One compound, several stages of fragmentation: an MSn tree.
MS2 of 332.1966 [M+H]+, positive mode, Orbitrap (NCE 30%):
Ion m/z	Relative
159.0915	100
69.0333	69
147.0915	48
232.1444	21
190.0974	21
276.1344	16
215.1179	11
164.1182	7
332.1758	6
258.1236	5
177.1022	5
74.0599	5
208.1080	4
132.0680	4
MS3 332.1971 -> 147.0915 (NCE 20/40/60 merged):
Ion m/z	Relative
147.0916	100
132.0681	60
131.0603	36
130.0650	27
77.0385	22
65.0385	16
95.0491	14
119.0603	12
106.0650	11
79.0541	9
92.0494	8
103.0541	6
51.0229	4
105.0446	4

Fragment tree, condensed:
C18H26N3O3+ -(C9H15NO3)-> C9H11N2+
{"formula": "C18H25N3O3", "smiles": "CC(C)(C)OC(=O)N1CC(Nc2ccccc2NC(=O)C2CC2)C1"}
